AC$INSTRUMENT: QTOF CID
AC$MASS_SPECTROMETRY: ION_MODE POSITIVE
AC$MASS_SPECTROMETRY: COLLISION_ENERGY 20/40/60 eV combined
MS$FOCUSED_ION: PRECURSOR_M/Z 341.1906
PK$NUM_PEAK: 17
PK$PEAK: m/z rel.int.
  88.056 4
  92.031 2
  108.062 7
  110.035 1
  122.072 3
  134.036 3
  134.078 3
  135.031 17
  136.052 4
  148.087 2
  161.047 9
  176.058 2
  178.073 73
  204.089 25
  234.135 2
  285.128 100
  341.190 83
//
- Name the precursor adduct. [M+H]+
- What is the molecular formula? C15H22F2N6O
- Major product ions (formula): 285.128 C11H15F2N6O+, 204.089 C9H10N5O+, 178.073 C7H8N5O+
- SMILES: CC(C)(C)n1ncc2c(=O)[nH]c(N3CCN(CC(F)F)CC3)nc21
